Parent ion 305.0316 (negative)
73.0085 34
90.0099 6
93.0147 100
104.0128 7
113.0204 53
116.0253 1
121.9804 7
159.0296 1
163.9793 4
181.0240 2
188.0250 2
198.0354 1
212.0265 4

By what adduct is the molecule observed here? [M-H]-. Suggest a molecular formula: C13H8F2N4OS. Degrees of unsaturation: 11. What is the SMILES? c1(F)c(F)cccc1C(=O)Nc1nc2n(c1C#N)CCS2. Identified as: N-{5-cyano-2H,3H-imidazo[2,1-b][1,3]thiazol-6-yl}-2,3-difluorobenzamide. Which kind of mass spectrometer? Bruker timsTOF Pro 2. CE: 60 eV. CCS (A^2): 168.9.
